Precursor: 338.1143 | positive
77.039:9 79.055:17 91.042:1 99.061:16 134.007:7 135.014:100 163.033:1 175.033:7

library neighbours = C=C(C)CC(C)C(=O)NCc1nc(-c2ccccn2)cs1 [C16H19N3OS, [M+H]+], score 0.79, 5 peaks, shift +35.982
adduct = [M+H]+
candidate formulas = C16H17F2N3OS (+2.9 ppm), C9H22Cl2FN5O3 (-4.0 ppm), C12H23ClF3NO2S (-5.9 ppm); 71 CHNOPSFCl formulas within 10 ppm
formula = C16H17F2N3OS
precursor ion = C16H18F2N3OS+
rdbe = 9
groups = amide; pyridine; thiazole
smiles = O=C(NCc1nc(-c2ccccn2)cs1)C1(C(F)F)CCCC1
instrument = Bruker timsTOF Pro 2
collision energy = 60 eV
ccs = 172.2
